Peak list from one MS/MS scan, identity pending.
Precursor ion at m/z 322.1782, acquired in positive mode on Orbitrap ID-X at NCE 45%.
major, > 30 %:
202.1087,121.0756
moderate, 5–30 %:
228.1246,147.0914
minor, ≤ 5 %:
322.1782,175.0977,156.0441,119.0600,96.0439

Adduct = [M+H]+
Neutral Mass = 321.1702
Fragments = 228.1246 C12H14N5+, 202.1087 C10H12N5+, 147.0914 C9H11N2+, 121.0756 C7H9N2+
Formula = C17H19N7
Smiles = Cc1cnn(-c2cc(N3CCN(c4ccccn4)CC3)ncn2)c1
